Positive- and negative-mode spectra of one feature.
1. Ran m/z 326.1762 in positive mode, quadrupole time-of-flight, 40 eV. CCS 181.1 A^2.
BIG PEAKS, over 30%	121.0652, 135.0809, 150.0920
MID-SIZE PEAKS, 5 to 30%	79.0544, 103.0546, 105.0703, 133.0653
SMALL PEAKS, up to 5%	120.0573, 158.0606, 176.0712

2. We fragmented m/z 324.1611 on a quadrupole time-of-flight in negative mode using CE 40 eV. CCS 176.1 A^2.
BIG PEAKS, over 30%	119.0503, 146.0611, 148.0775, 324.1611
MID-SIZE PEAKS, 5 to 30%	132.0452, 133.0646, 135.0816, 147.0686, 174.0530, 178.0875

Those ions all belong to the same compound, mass 325.1689 from 326.1762 as [M+H]+, 325.1684 from 324.1611 as [M-H]-.
- What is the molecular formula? C20H23NO3
- Fragment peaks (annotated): from the [M+H]+ precursor, 150.0920 C9H12NO+; 135.0809 C9H11O+; 133.0653 C9H9O+; 121.0652 C8H9O+; 105.0703 C8H9+
- SMILES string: C(C(=O)N1CCc2ccc(O)cc2C1)C(C)c1cccc(OC)c1
- Assigned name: 1-(7-hydroxy-1,2,3,4-tetrahydroisoquinolin-2-yl)-3-(3-methoxyphenyl)butan-1-one
